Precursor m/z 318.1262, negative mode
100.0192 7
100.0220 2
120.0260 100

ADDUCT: [M-H]-
CANDIDATE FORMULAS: C16H18FN3O3 (+0.8 ppm), C13H23Cl2N5 (+1.3 ppm), C10H24Cl2FN5O (-2.2 ppm); 44 CHNOPSFCl formulas within 10 ppm
FORMULA: C16H18FN3O3
FRAGMENTS: 120.0260 C7H3FN-; 100.0192 C7H2N-
SMILES: CNC(=O)C1(COC)CCCN1C(=O)c1ccc(F)c(C#N)c1
INSTRUMENT: Bruker timsTOF Pro 2
COLLISION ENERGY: 20 eV
CCS: 169.6
